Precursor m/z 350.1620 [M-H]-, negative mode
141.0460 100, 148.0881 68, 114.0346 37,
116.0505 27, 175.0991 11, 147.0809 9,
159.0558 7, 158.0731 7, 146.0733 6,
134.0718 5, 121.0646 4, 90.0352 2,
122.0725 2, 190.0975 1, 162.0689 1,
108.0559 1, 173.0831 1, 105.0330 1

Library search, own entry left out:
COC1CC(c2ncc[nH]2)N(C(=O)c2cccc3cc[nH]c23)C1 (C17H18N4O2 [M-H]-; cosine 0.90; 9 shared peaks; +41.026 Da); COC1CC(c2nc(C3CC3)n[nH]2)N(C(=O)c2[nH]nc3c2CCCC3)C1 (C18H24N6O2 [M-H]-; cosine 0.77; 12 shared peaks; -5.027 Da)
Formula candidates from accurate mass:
C19H21N5O2 (-0.7 ppm), C11H23ClFN9O (-1.5 ppm), C18H26ClN3O2 (-5.9 ppm), C14H27FN3O4P (-8.7 ppm); 36 CHNOPSFCl formulas within 10 ppm
What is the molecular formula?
C19H21N5O2
Molecular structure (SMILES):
c1cc2cccc(C(=O)N3CC(OC)CC3c3nc(C4CC4)n[nH]3)c2[nH]1
Instrument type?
Bruker timsTOF Pro 2
Which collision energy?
60 eV
CCS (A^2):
186.9
